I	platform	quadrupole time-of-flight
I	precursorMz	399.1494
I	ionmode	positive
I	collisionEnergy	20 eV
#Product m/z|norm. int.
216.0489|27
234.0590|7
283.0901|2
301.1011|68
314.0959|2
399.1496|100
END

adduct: [M+H]+
formula: C20H22N4O3S
groups: amide; alcohol; benzene ring; pyrrolidine; thiazole
smiles: c1(C(=O)N2CC(O)CC2c2nnc(CC)o2)csc(CCc2ccccc2)n1
